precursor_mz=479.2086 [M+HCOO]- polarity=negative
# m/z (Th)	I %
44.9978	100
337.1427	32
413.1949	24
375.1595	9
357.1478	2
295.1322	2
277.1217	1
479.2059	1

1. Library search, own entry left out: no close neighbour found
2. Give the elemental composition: C24H31FO6
3. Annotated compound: Triamcinolone acetonide
4. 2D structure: CC1(C)OC2CC3C4CCC5=CC(=O)C=CC5(C)C4(F)C(O)CC3(C)C2(C(=O)CO)O1
5. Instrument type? Orbitrap ID-X
6. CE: NCE 30%
